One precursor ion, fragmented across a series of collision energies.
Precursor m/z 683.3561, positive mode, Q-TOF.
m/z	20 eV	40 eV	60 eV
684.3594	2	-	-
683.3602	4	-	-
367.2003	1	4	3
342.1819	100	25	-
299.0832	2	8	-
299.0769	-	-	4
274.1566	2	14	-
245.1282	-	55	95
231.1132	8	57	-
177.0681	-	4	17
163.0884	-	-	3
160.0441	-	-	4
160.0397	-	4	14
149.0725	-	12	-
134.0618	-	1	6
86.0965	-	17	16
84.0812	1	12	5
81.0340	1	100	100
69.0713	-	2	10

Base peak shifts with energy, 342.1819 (C19H24N3O3+) first, then 81.0340 (C5H5O+) at the top of the ramp.
1. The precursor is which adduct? [2M+H]+
2. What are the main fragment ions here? 342.1819 C19H24N3O3+; 274.1566 C15H20N3O2+; 245.1282 C14H17N2O2+; 231.1132 C13H15N2O2+; 160.0397 C9H6NO2+; 149.0725 C8H9N2O+; 86.0965 C5H12N+; 84.0812 C5H10N+
3. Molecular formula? C19H23N3O3
4. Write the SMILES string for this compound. c1c(CNC(=O)NC2CC(C)C2)cccc1C(=O)NCc1ccco1
